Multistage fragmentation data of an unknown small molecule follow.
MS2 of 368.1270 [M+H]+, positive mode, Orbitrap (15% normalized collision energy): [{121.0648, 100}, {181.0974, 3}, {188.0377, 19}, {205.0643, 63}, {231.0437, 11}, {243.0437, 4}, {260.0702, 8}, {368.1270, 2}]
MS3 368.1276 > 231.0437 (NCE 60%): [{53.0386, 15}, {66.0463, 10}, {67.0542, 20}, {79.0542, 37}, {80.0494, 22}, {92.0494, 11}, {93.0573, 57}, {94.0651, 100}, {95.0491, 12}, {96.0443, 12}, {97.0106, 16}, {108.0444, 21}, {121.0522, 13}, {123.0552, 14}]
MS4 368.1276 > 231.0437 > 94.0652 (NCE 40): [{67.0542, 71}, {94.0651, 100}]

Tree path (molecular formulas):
C16H22N3O5S+ -(C8H11NO)-> C8H11N2O4S+ -(C2H3NO4S)-> C6H8N+
Best-fit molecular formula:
C16H21N3O5S
2D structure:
COc1ccc(CNC(=O)N2CC3(C2)C(C(N)=O)CCS3(=O)=O)cc1
